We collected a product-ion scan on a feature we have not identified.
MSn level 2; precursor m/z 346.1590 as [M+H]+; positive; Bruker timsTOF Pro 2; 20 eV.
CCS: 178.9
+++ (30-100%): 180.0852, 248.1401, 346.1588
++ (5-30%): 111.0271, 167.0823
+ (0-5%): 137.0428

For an [M+H]+ ion, the uncharged species has mass 346.1590 - 1.0073 = 345.1517 Da.
Mass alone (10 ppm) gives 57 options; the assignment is C18H23N3O2S, error +1.8 ppm, RDBE 9.
MS2 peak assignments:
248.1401 C13H18N3O2+, loss of C5H6S
180.0852 C10H14NS+, loss of C8H10N2O2
167.0823 C8H11N2O2+, loss of C10H13NS
111.0271 C6H7S+, loss of C12H17N3O2
Interpreted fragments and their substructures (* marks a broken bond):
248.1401 *CN1CCC(Oc2ccnc(CNC(C)=O)c2)C1
180.0852 *C1CCN(CCc2cccs2)C1
167.0823 *Oc1ccnc(CNC(C)=O)c1
111.0271 *CCc1cccs1
The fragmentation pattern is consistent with n1ccc(OC2CCN(CCc3cccs3)C2)cc1CNC(C)=O, formula C18H23N3O2S.
